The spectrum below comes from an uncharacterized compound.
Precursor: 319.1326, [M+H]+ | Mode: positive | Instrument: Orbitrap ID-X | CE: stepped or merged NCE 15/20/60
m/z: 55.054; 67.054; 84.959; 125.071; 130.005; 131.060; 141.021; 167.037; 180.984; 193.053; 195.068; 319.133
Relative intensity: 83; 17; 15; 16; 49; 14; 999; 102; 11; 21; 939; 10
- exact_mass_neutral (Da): 318.1247
- Annotated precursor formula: C16H20ClN4O+
- Assign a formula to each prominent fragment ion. 195.068 C10H12ClN2+, 167.037 C8H8ClN2+, 141.021 C6H6ClN2+, 55.054 C4H7+
- Any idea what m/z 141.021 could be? C6H6ClN2+
- Identify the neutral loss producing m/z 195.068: C6H8N2O
- Which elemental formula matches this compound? C16H19ClN4O
- What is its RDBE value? 9
- List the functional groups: aniline nitrogen, pyridine, piperidine, pyrimidine, aryl chloride
- SMILES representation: CCc1cnc(OC2CCN(c3ncccc3Cl)CC2)nc1
